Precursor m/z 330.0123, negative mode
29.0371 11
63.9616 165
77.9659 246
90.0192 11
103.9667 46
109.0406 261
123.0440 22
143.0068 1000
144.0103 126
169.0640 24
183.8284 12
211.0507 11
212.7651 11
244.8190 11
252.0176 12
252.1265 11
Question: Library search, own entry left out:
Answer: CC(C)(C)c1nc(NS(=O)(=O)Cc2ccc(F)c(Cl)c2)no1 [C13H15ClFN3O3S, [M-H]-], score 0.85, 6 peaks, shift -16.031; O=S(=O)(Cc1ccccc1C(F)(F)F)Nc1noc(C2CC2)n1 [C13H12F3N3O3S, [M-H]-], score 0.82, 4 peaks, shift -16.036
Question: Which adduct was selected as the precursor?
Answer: [M-H]-
Question: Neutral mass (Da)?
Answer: 331.0194
Question: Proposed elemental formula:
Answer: C12H11ClFN3O3S
Question: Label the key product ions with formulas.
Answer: 143.0068 C7H5ClF-; 109.0406 C5H5N2O-; 77.9659 NO2S-
Question: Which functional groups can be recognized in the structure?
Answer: sulfonamide; benzene ring; aryl fluoride; aryl chloride
Question: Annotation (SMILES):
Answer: c1cc(CS(=O)(=O)Nc2noc(C3CC3)n2)cc(Cl)c1F
Question: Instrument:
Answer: Bruker timsTOF Pro 2
Question: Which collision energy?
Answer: 60 eV
Question: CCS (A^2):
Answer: 172.2
